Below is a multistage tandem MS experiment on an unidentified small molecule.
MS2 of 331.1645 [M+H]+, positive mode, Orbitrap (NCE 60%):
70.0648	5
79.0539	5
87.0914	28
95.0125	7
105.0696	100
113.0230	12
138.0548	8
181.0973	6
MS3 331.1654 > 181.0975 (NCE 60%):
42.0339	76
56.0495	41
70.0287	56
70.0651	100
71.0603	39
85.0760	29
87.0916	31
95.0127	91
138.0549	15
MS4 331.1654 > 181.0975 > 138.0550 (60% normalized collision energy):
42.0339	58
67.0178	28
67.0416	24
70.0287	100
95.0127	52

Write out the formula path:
C18H23N2O4+ -(C9H10O2)-> C9H13N2O2+ -(C2H5N)-> C7H8NO2+
Q: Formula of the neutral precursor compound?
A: C18H22N2O4
Q: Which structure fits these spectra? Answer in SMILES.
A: C1CN(C(=O)Cc2ccc(C)cc2)CCN1C(=O)C1CC1C(=O)O
